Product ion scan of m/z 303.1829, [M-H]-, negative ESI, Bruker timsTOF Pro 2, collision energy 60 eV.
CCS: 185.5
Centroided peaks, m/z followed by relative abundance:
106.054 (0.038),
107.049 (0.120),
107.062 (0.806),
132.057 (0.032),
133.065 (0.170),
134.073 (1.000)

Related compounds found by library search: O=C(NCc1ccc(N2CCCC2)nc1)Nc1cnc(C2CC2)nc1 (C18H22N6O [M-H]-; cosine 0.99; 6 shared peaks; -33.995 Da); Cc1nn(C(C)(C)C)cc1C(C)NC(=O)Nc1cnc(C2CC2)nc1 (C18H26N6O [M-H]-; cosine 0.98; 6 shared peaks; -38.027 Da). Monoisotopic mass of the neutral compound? 304.1899. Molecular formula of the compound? C16H24N4O2. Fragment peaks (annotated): 134.073 C7H8N3-; 132.057 C7H6N3-; 107.062 C6H7N2-; 107.049 C7H7O-; 106.054 C6H6N2-. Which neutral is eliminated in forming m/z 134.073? C9H15NO2. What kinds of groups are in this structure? urea, pyrimidine. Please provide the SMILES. CC1(C)CC(NC(=O)Nc2cnc(C3CC3)nc2)C(C)(C)O1.
